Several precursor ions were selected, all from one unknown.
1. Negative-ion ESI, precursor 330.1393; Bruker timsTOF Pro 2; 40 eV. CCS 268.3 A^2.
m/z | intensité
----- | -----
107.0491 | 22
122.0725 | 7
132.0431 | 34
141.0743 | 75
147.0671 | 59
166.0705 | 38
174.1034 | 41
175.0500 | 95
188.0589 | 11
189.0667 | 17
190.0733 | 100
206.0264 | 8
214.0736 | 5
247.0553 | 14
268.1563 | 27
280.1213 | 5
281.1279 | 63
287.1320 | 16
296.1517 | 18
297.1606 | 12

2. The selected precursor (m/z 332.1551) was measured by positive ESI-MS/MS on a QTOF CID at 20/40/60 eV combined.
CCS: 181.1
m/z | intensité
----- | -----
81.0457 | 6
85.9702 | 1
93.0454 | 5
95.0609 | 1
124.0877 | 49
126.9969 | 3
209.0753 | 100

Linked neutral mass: 331.1466 from 330.1393 as [M-H]-, 331.1478 from 332.1551 as [M+H]+
State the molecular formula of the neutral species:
C16H21N5OS
Annotate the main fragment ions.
from the [M-H]- precursor, 247.0553 C10H9N5OS-, 166.0705 C9H12NS-, 147.0671 C7H7N4-, 122.0725 C6H8N3-
Name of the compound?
3-(5-cyclohexyl-1,3-thiazol-2-yl)-1-methyl-1-[(pyrazin-2-yl)methyl]urea
Proposed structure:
CN(Cc1cnccn1)C(=O)Nc1ncc(C2CCCCC2)s1
